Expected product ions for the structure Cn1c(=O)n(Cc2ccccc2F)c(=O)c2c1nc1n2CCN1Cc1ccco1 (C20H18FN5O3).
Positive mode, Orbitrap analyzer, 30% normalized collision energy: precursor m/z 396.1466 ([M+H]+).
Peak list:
#Ion m/z	Intensity	ion
53.038	2	C4H5+
81.033	100	C5H5O+
109.044	36	C7H6F+
175.039	2
206.067	5	C8H8N5O2+
245.103	3
287.101	45	C13H13N5O3+
300.109	32	C14H14N5O3+
314.104	16	C15H13FN5O2+
315.112	64
328.120	100	C16H15FN5O2+
396.146	68	C20H19FN5O3+
